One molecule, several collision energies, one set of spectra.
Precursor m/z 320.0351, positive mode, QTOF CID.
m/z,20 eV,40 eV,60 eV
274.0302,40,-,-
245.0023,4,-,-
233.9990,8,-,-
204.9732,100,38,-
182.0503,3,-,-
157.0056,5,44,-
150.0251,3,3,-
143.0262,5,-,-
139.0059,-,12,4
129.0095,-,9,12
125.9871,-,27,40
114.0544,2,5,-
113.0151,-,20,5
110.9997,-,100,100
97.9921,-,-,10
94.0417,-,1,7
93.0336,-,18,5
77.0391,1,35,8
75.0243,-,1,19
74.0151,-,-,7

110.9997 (C6H4Cl+) becomes the base peak at high energy, while 204.9732 (C7H6ClO3S+) holds that role at low energy.
{"adduct": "[M+H]+", "formula": "C12H14ClNO5S", "smiles": "C=CCN(CC(=O)O)S(=O)(=O)c1ccc(Cl)cc1OC"}
